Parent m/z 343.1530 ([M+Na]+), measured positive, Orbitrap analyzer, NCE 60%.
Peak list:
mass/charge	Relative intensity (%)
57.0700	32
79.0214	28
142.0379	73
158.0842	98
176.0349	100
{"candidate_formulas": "C19H20N4O (+0.2 ppm), C15H25FO6 (+0.8 ppm), C16H21FN4O2 (-3.4 ppm), C18H24O5 (+4.4 ppm); 14 CHNOPSFCl formulas within 5 ppm", "formula": "C19H20N4O", "groups": "amide; benzene ring; imidazole", "smiles": "O=C(NCC1(Cc2ccccc2)CCC1)c1nccn2ccnc12"}
